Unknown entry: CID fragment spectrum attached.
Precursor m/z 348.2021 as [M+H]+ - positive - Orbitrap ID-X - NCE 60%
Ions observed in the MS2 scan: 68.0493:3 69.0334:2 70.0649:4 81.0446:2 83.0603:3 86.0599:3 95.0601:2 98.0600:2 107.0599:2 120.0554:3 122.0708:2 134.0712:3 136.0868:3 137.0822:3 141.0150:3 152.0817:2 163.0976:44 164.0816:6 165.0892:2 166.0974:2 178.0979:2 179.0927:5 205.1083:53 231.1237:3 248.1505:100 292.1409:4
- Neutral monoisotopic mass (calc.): 347.1957
- Elemental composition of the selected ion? C17H26N5O3+
- What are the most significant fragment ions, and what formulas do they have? 292.1409 C13H18N5O3+, 248.1505 C12H18N5O+, 205.1083 C10H13N4O+, 179.0927 C8H11N4O+, 164.0816 C8H10N3O+, 163.0976 C8H11N4+, 137.0822 C6H9N4+, 70.0649 C4H8N+
- Formula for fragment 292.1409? C13H18N5O3+
- Name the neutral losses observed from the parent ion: C4H8 (butene) to 292.1409, C5H8O2 (C5H8O2 (Boc group as isobutene + CO2)) to 248.1505
- Can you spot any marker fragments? 70.0649 = pyrrolinium (proline/pyrrolidine immonium)
- Give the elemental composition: C17H25N5O3
- RDBE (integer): 8
- Substructures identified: lactam, aniline nitrogen, carbamate, piperazine
- What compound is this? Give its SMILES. CC(C)(C)OC(=O)N1CCN(c2cncc(N3CCCC3=O)n2)CC1
